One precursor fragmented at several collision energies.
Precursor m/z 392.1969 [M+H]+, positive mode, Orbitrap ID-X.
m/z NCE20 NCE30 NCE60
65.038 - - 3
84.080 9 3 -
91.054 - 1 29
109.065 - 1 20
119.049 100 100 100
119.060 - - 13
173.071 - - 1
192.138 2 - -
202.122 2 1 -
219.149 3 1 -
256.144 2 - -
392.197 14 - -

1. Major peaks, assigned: 119.049 C8H7O+; 109.065 C7H9O+; 91.054 C7H7+
2. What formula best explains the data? C23H25N3O3
3. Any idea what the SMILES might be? N1(C(=O)c2ccc(C)cc2)CCC(NC(=O)Cc2ccc3c(c2)NC(=O)C3)CC1
